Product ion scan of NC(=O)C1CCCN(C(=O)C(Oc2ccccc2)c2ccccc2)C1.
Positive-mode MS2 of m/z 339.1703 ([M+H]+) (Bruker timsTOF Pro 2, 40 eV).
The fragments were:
(217.1340,1.00) C13H17N2O+;(200.1066,0.05) C13H14NO+;(183.0805,0.12) C13H11O+;(165.0700,0.04) C13H9+;(129.1018,0.06) C6H13N2O+;(112.0757,0.12) C6H10NO+;(91.0538,0.07) C7H7+;(84.0804,0.09) C5H10N+
CCS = 177.8
